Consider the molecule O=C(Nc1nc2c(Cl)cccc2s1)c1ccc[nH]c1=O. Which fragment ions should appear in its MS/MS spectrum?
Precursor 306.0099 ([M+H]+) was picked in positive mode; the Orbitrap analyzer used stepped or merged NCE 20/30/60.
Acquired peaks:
strong (>30%): 140.034 184.993 [C7H6ClN2S+] 306.010 [C13H9ClN3O2S+]
medium (5-30%): 79.021 81.033 112.039 122.023 [C6H4NO2+]
weak (<5%): 150.024 [C7H6N2S+]
